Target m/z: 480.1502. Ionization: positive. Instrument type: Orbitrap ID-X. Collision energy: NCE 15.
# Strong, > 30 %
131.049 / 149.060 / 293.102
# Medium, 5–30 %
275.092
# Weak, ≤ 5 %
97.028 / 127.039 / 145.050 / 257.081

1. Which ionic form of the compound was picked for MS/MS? [M+NH4]+
2. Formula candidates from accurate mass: C17H19N8O6P (-0.3 ppm), C22H22O11 (+0.4 ppm), C17H22ClF2N6O3P (+3.5 ppm); 185 CHNOPSFCl formulas within 5 ppm
3. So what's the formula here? C22H22O11
4. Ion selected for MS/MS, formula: C22H26NO11+
5. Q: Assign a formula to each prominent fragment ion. 293.102 C15H17O6+, 275.092 C15H15O5+, 149.060 C9H9O2+, 145.050 C6H9O4+, 131.049 C9H7O+, 127.039 C6H7O3+
6. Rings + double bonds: 12
7. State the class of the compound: Phenylpropanoids and polyketides > Tannins
8. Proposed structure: O=C(C=Cc1ccccc1)OCC1OC(OC(=O)c2cc(O)c(O)c(O)c2)C(O)C(O)C1O
9. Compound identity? 1-O-Galloyl-6-O-cinnamoylglucose
